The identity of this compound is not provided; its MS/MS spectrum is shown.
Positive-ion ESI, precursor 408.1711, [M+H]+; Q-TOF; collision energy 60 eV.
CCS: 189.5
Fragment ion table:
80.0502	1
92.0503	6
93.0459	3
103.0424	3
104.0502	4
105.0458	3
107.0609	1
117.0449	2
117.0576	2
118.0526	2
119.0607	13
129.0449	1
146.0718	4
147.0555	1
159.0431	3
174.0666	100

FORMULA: C18H25N5O4S
SMILES: Cn1ncc(C(=O)N2CCCC(S(=O)(=O)N3CCOCC3)C2)c1-n1cccc1
